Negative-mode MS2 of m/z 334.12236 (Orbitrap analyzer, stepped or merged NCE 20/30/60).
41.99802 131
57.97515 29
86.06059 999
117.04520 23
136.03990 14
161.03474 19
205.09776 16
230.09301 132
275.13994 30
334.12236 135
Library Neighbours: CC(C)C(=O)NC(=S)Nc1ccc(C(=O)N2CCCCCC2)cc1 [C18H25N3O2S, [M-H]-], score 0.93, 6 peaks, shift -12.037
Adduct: [M-H]-
Candidate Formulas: C19H17F4N (-0.2 ppm), C15H23ClFNO4 (-1.0 ppm), C10H24Cl2FN5O2 (+1.6 ppm), C16H21N3O3S (-2.2 ppm); 32 CHNOPSFCl formulas within 5 ppm
Formula: C16H21N3O3S
Smiles: CC(C)C(=O)NC(=S)Nc1ccccc1C(=O)N1CCOCC1
